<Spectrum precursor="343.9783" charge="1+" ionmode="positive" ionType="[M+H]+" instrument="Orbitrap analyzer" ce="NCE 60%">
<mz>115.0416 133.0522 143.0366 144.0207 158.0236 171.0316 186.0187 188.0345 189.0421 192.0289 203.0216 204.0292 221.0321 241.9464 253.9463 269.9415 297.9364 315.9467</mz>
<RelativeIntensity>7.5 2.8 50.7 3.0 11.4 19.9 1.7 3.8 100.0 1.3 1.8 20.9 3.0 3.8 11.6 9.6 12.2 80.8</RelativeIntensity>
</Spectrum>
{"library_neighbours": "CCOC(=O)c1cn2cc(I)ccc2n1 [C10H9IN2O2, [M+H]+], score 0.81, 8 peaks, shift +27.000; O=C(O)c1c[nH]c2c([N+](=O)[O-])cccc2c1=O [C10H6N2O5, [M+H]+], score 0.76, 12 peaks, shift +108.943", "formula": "C12H10INO3", "fragments": "315.9467 C10H7INO3+; 189.0421 C10H7NO3+; 143.0366 C9H5NO+", "groups": "ester, benzene ring, pyridine", "smiles": "CCOC(=O)c1c[nH]c2c(I)cccc2c1=O"}
